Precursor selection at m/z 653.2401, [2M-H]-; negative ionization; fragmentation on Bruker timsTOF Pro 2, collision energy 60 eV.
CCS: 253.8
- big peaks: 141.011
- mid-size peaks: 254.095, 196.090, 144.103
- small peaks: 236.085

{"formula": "C16H22ClNO4", "smiles": "C(=O)(COc1cccc(Cl)c1C)N(CCC(=O)O)CC(C)C"}
